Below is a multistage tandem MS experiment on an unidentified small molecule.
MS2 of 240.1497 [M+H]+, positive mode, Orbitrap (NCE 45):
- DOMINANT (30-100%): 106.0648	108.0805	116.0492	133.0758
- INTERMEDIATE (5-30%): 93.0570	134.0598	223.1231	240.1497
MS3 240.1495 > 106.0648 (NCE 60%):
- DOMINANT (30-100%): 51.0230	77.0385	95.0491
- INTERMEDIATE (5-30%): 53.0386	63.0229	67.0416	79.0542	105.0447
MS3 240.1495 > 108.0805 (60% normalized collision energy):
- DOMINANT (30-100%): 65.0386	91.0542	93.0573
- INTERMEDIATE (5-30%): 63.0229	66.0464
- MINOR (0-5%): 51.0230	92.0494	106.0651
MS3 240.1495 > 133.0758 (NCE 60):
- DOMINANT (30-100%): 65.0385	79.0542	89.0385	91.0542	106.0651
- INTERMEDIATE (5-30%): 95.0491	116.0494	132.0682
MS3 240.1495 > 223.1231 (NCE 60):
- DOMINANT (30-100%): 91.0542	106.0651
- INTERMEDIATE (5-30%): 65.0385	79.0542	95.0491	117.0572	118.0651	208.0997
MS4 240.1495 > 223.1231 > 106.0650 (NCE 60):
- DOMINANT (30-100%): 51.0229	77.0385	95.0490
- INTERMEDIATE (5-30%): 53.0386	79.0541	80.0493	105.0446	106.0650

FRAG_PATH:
C15H18N3+ -(C8H10N2)-> C7H8N+
C15H18N3+ -(C8H8N2)-> C7H10N+
C15H18N3+ -(C7H9N)-> C8H9N2+
C15H18N3+ -(H3N)-> C15H15N2+ -(C8H7N)-> C7H8N+
{"formula": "C15H17N3", "smiles": "c1cccc(NC(N)=Nc2ccccc2C)c1C", "name": "1,3-Di-o-tolylguanidine"}
